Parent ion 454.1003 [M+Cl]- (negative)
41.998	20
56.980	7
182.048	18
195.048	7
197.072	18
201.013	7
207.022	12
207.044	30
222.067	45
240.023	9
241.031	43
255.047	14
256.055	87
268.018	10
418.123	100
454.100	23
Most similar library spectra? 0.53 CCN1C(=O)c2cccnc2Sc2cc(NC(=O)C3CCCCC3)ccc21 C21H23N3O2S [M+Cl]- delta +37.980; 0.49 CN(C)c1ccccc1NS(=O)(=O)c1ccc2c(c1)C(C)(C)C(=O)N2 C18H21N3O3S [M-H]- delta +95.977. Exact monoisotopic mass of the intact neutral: 419.1304. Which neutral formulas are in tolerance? C23H21N3O3S (+1.3 ppm), C11H21F4N9S2 (+2.7 ppm), C15H26ClN7OS2 (-4.7 ppm); 96 CHNOPSFCl formulas within 5 ppm. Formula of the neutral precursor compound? C23H21N3O3S. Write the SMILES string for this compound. COc1cccc(CCC(=O)Nc2ccc3c(c2)Sc2ncccc2C(=O)N3C)c1. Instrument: Orbitrap ID-X, MSn scans merged into one pseudo-MS2. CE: stepped or merged NCE 15/20/40/60.
